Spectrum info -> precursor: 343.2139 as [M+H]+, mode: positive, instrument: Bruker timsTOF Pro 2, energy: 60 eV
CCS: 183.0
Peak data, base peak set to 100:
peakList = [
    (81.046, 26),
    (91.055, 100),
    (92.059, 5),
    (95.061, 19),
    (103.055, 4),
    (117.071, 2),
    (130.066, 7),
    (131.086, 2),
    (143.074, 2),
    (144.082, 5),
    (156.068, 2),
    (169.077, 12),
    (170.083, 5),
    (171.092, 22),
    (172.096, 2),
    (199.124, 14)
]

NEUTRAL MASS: 342.2056
PRECURSOR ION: C19H27N4O2+
FRAGMENTS: 199.124 C13H15N2+, 103.055 C8H7+, 95.061 C5H7N2+, 91.055 C7H7+, 81.046 C4H5N2+
FORMULA: C19H26N4O2
SMILES: CC1COCCN1C(=O)NCc1nccn1CCCc1ccccc1
